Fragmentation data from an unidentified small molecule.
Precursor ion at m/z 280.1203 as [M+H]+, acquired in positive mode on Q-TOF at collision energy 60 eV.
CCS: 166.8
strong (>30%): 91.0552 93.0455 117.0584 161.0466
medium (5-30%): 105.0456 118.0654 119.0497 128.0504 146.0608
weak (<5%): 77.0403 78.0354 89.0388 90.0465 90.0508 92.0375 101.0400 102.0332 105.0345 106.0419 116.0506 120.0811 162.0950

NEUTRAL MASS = 279.1120
PRECURSOR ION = C15H14N5O+
FRAGMENTS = 161.0466 C7H5N4O+, 117.0584 C8H7N+, 91.0552 C7H7+
DIAGNOSTIC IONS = 91.0552 = benzyl/tropylium; 77.0403 = phenyl
FORMULA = C15H13N5O
RDBE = 12
GROUPS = urea; benzene ring; pyridine
SMILES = O=C(Nc1nnc2ccccn12)N1Cc2ccccc2C1
